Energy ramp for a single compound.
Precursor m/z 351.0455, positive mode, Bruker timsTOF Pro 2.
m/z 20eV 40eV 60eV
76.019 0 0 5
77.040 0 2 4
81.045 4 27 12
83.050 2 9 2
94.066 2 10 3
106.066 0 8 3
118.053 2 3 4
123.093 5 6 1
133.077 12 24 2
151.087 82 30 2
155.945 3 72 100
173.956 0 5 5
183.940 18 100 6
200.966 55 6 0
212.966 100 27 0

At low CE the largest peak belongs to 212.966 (C7H6BrN2O+); by high CE, 155.945 (C5H3BrN+) is largest.
Adduct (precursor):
[M+H]+
Main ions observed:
212.966 C7H6BrN2O+; 200.966 C6H6BrN2O+; 183.940 C6H3BrNO+; 155.945 C5H3BrN+; 151.087 C8H11N2O+; 133.077 C8H9N2+; 81.045 C4H5N2+
Write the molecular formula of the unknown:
C14H15BrN4O2
Record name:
3-bromo-N-{[(2S,3R)-2-(1H-pyrazol-4-yl)oxolan-3-yl]methyl}pyridine-2-carboxamide
Canonical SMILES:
O=C(NCC1CCOC1c1cn[nH]c1)c1ncccc1Br
